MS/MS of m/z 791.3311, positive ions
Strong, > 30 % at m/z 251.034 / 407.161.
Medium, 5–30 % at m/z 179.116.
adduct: [2M+Na]+
formula: C19H21FN6O2
fragments: 251.034 C11H5FN4NaO+
name: N-[1-(2-cyano-3-fluorophenyl)-1H-pyrazol-3-yl]-4-methyl-octahydro-2H-pyrido[4,3-b][1,4]oxazine-6-carboxamide
smiles: Fc1cccc(-n2ccc(NC(=O)N3CCC4OCCN(C)C4C3)n2)c1C#N
instrument: Bruker timsTOF Pro 2
collision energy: stepped 20/40/60 eV
ccs: 272.1
